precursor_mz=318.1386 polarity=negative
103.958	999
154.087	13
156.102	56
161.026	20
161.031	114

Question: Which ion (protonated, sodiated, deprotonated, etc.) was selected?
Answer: [M-H]-
Question: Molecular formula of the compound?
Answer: C14H25NO5S
Question: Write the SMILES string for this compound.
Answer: C(C(=O)N1CCCC(CCC(=O)O)C1)S(=O)(=O)C(C)(C)C
Question: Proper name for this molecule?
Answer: 3-{1-[2-(2-methylpropane-2-sulfonyl)acetyl]piperidin-3-yl}propanoic acid
Question: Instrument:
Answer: Bruker timsTOF Pro 2
Question: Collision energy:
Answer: 60 eV
Question: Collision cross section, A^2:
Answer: 173.5
